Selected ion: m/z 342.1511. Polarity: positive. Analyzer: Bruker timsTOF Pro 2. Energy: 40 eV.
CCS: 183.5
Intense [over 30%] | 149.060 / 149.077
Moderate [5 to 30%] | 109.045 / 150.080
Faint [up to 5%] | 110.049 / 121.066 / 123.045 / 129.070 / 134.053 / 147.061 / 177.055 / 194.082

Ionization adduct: [M+H]+
Mass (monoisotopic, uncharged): 341.1427
Give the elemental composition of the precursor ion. C20H21FNO3+
Product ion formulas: 149.077 C10H10F+; 109.045 C7H6F+
Assign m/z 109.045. C7H6F+
Proposed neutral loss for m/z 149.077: C10H11NO3
Deduce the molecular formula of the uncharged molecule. C20H20FNO3
Compute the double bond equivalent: 11
What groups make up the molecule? amide, benzene ring, aryl fluoride
Please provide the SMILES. O=C(Cc1ccc2c(c1)OCCO2)NC1CCCc2cc(F)ccc21
